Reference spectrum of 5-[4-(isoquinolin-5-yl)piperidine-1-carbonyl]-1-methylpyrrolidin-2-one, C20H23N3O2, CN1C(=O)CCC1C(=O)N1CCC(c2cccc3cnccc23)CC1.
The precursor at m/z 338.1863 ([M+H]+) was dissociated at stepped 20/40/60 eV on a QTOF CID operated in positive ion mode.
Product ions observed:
mz,intensity,formula
70.0644,4,C4H8N+
98.0604,95,C5H8NO+
130.0647,3,C9H8N+
154.0645,2,C11H8N+
156.0807,10,C11H10N+
167.0731,2,C12H9N+
168.0813,9,C12H10N+
170.0966,31,C12H12N+
213.1389,14,C14H17N2+
241.1336,3,C15H17N2O+
338.1865,100,C20H24N3O2+
CCS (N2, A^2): 183.4
